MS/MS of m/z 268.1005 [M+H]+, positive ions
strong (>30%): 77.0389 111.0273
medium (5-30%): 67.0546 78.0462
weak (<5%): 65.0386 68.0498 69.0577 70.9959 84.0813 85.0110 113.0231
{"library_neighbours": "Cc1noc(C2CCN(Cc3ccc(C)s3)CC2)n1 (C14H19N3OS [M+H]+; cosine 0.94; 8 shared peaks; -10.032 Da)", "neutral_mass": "267.0929", "candidate_formulas": "C13H17NO3S (+1.2 ppm), C7H18N5O2PS (+5.0 ppm), C9H16F2N3O2P (-6.0 ppm), C9H17NO8 (-8.2 ppm), C5H13F4N5O3 (-8.3 ppm); 17 CHNOPSFCl formulas within 10 ppm", "formula": "C13H17NO3S", "precursor_ion": "C13H18NO3S+", "smiles": "c1cc(C)sc1CC(=O)NC(CC1CC1)C(=O)O", "instrument": "Bruker timsTOF Pro 2", "collision_energy": "60 eV", "ccs": "159.4"}
